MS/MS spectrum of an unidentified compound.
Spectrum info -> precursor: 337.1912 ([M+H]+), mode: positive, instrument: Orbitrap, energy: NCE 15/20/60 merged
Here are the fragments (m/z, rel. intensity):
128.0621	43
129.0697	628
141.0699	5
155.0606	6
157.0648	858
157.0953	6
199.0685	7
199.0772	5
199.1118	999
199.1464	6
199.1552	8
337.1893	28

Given [M+H]+, one obtains M = 337.1912 - 1.0073 = 336.1839 Da.
Q: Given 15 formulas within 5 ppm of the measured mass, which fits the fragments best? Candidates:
C21H24N2O2 +0.4 ppm, 99%
C8H23F3N8O3 -1.8 ppm, 97%
C18H25FN2O3 -3.0 ppm, 99%
C19H29O3P -4.5 ppm, 99%
The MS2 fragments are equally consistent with C21H24N2O2 and with C19H29O3P; C21H24N2O2 is the formula (+0.4 ppm, RDBE 11).
The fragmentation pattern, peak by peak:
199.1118 C14H15O+, loss of C7H10N2O
157.0648 C11H9O+, loss of C10H16N2O
129.0697 C10H9+, loss of C11H16N2O2
128.0621 C10H8+, loss of C11H17N2O2
Portions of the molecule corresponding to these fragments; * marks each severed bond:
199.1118 *Cc1c(OC(C)C)ccc2ccccc12
157.0648 *Cc1c(O*)ccc2ccccc12
129.0697 *c1ccc2ccccc2c1*
128.0621 *c1ccc2ccccc2c1*
What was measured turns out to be C(NCCOc1ccccn1)c1c(OC(C)C)ccc2ccccc12, i.e. C21H24N2O2.
